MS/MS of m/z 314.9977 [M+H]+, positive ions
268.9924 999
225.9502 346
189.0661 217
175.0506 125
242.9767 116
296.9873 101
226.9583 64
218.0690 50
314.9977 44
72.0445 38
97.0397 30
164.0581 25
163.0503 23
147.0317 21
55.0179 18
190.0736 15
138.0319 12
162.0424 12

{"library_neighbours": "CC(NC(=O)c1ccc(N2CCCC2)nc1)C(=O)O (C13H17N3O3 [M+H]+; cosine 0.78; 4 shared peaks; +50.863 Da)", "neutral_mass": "313.9902", "formula": "C11H11BrN2O4", "fragments": "268.9924 C10H10BrN2O2+; 225.9502 C8H5BrNO2+; 189.0661 C10H9N2O2+", "smiles": "CC(O)C(=O)NN=Cc1cc2c(cc1Br)OCO2", "instrument": "Orbitrap ID-X", "collision_energy": "NCE 30"}
